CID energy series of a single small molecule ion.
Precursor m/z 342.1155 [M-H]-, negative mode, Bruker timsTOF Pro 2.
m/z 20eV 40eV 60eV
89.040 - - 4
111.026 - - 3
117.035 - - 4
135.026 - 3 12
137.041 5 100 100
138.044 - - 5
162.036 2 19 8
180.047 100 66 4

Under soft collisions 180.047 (C9H7FNO2-) leads; under hard collisions 137.041 (C8H6FO-) leads.
Peak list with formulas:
180.047 C9H7FNO2-; 162.036 C9H5FNO-; 137.041 C8H6FO-; 135.026 C8H4FO-
Formula:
C19H18FNO4
Annotation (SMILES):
CC(CNC(=O)C1Cc2cc(F)ccc2O1)(C(=O)O)c1ccccc1
